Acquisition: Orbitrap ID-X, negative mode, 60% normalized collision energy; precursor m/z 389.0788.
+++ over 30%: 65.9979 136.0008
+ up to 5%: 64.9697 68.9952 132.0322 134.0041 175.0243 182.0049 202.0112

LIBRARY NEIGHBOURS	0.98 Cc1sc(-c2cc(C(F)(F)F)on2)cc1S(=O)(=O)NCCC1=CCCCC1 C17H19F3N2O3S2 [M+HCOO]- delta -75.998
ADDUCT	[M-H]-
FORMULA	C16H17F3N2O4S
FRAGMENTS	65.9979 C3NO-
SMILES	O=S(=O)(NCCC1=CCCCC1)c1ccc(-c2cc(C(F)(F)F)on2)o1
NAME	N-[2-(CYCLOHEX-1-EN-1-YL)ETHYL]-5-[5-(TRIFLUOROMETHYL)-1,2-OXAZOL-3-YL]FURAN-2-SULFONAMIDE
